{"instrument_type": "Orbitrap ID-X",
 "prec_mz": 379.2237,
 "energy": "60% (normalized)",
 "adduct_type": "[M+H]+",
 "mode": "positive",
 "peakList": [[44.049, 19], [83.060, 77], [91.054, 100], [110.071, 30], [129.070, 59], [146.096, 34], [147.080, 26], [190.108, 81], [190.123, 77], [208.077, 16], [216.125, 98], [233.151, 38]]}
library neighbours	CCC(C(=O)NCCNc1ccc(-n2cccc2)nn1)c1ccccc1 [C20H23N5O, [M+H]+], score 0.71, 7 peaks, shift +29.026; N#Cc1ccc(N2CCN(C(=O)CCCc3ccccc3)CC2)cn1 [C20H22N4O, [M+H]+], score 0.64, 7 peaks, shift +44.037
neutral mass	378.2168
formula	C21H26N6O
diagnostic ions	91.054 = benzyl/tropylium
smiles	Cc1nc(NCCNC(=O)CCCc2ccccc2)cc(-n2ccnc2C)n1
